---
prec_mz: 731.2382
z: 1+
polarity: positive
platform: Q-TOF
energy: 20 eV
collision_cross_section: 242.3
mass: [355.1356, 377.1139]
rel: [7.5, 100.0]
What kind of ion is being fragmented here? [2M+Na]+
From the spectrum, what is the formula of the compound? C16H22N2O5S
